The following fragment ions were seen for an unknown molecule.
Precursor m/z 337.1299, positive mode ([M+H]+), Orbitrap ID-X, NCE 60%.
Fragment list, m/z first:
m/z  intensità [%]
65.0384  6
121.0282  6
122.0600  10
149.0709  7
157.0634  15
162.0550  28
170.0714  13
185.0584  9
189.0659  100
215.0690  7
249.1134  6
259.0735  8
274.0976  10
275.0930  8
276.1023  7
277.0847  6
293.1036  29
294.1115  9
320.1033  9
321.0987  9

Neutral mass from [M+H]+: 337.1299 - 1.0073 = 336.1226 Da.
Tolerance 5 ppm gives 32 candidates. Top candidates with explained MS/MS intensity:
C9H18FN8O3P +0.8 ppm, 100%
C18H16N4O3 +1.1 ppm, 100%
C15H17FN4O4 -2.3 ppm, 92%
C13H17ClN8O +3.7 ppm, 90%
C12H17N8O2P +4.2 ppm, 95%
Rather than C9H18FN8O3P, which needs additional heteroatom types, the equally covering C18H16N4O3 is selected (+1.1 ppm, RDBE 13).
Assign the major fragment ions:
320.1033 C18H14N3O3+, loss of ammonia (H3N)
293.1036 C16H13N4O2+, loss of C2H4O
274.0976 C17H12N3O+, loss of CH5NO2
185.0584 C10H7N3O+, loss of C8H10NO2
170.0714 C10H8N3+, loss of C8H9NO3
157.0634 C9H7N3+, loss of C9H10NO3
122.0600 C7H8NO+, loss of C11H9N3O2
Fragments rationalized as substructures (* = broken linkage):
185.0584 *Oc1ccc(Nc2nccc(*)n2)cc1
122.0600 *Nc1ccc(OC)cc1
Formula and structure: C18H16N4O3; COc1ccc(Nc2nccc(Nc3cccc(C(=O)O)c3)n2)cc1
